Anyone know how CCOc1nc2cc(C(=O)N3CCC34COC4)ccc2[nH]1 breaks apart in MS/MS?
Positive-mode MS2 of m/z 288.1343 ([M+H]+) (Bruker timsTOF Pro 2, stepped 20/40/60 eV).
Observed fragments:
5–30 %	147.056
> 30 %	105.045; 133.040; 160.051; 161.035; 202.062; 260.103; 288.135
CCS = 168.7
